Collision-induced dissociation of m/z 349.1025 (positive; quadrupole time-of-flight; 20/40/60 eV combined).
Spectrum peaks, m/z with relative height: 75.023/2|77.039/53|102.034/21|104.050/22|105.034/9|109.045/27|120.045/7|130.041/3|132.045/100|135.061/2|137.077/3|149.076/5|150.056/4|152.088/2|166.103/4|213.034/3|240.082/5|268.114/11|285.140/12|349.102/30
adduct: [M+H]+
formula: C17H17FN2O3S
smiles: O=S(=O)(Cc1noc2ccccc12)NCCCc1cccc(F)c1
